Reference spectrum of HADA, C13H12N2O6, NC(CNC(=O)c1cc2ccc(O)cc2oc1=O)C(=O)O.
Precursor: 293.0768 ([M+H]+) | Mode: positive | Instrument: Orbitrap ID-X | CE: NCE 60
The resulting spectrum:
>30% at m/z 207.029.
5-30% at m/z 105.034, 161.024, 175.039, 188.035, 189.019, 201.066, 202.050, 229.061.
<5% at m/z 59.060, 88.039, 89.039, 144.045, 173.071.
